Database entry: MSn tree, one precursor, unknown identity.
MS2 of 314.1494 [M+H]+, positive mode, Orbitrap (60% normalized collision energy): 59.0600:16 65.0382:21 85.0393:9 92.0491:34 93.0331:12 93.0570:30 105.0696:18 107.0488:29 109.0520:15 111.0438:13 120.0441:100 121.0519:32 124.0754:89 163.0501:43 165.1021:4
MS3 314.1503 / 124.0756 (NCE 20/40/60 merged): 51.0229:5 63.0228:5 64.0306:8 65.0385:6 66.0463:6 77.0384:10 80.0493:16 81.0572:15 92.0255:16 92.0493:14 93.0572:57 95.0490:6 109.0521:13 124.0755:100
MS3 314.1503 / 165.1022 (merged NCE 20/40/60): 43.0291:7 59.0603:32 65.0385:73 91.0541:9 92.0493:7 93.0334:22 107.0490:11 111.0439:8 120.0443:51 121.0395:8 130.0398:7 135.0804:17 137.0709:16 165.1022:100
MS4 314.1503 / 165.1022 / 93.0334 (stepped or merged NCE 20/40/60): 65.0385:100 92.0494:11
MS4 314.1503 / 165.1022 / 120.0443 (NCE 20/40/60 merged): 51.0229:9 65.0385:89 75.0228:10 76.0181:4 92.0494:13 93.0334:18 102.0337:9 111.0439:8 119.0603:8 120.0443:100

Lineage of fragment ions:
C17H20N3O3+, minus C10H10N2O2 gives C7H10NO+
C17H20N3O3+, minus C8H7NO2 gives C9H13N2O+, minus C3H8N2 gives C6H5O+
C17H20N3O3+, minus C8H7NO2 gives C9H13N2O+, minus C2H7N gives C7H6NO+
Q: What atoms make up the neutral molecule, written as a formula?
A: C17H19N3O3
Q: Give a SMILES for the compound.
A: CCOc1ccccc1C=NNC(=O)Nc1ccc(OC)cc1
